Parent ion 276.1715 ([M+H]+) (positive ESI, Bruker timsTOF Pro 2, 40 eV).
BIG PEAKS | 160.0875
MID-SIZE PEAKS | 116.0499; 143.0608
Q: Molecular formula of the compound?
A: C15H21N3O2
Q: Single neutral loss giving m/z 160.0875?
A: C6H12O2
Q: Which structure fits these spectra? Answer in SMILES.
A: O(C)CC(C)(CCO)Nc1ncnc2c(C)cccc12
Q: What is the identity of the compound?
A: 4-methoxy-3-methyl-3-[(8-methylquinazolin-4-yl)amino]butan-1-ol
